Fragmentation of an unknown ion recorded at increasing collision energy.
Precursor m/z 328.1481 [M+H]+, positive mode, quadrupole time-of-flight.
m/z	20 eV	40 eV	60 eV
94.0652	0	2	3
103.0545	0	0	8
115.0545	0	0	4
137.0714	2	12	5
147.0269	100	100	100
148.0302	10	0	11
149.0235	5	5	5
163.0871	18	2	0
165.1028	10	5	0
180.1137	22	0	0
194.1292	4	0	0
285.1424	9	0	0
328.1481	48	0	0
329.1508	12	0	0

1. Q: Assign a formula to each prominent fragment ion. 180.1137 C9H14N3O+, 163.0871 C9H11N2O+, 147.0269 C9H7S+, 137.0714 C7H9N2O+
2. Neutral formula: C18H21N3OS
3. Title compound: N-[(1-benzothiophen-3-yl)methyl]-3-(2,5-dihydro-1H-pyrrol-1-yl)pyrrolidine-1-carboxamide
4. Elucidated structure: C1CC(N2CC=CC2)CN1C(=O)NCc1csc2ccccc12
